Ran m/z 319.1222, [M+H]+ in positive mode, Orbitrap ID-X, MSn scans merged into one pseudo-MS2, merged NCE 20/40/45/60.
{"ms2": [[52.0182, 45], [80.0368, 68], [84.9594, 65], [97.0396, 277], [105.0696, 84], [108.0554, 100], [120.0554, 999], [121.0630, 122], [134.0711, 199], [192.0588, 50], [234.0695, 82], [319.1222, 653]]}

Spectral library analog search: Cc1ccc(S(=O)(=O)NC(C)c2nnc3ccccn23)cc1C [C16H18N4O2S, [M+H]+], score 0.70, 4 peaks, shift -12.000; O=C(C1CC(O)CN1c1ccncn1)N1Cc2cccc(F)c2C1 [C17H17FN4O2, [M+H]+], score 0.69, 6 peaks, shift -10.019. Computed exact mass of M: 318.1150. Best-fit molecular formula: C15H18N4O2S. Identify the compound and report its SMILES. c1cc(C)cc(S(=O)(=O)N2CC(Nc3ncccn3)C2)c1C.
